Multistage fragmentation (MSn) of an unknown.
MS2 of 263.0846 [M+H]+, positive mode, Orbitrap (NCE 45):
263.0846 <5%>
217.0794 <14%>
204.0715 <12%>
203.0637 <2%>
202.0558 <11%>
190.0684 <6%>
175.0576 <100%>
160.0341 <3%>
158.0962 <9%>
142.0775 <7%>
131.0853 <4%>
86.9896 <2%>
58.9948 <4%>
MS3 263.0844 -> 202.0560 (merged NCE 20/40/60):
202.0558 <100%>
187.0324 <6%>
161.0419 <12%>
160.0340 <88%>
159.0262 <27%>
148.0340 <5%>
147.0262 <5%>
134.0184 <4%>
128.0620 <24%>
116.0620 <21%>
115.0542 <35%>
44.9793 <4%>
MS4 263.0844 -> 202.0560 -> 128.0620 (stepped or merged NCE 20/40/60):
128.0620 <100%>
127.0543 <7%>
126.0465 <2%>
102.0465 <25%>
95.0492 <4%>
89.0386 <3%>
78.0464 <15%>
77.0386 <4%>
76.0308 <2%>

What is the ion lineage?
C13H15N2O2S+ -(C2H5O2)-> C11H10N2S+
Formula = C13H14N2O2S
Smiles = Cc1ccc(-c2nc(N)sc2CC(=O)O)cc1C
